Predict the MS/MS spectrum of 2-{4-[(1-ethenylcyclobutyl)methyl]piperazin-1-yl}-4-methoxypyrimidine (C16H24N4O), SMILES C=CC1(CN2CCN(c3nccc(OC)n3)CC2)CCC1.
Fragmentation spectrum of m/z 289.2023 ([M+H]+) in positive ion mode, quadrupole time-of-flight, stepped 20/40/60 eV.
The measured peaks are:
strong (>30%): 152.083 [C7H10N3O+] 207.125 [C10H15N4O+] 289.203 [C16H25N4O+]
medium (5-30%): 95.086 [C7H11+] 109.040 [C5H5N2O+] 178.099 [C9H12N3O+] 195.125 [C9H15N4O+]
weak (<5%): 180.114 [C9H14N3O+]
